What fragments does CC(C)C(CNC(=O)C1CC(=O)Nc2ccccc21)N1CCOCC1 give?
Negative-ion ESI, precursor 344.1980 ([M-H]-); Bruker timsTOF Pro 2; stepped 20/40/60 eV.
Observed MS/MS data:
<peaks>
• 116.049 5
• 128.051 19
• 131.038 2
• 144.046 40
• 146.062 100
• 344.198 99
</peaks>
Ion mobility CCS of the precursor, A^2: 182.4
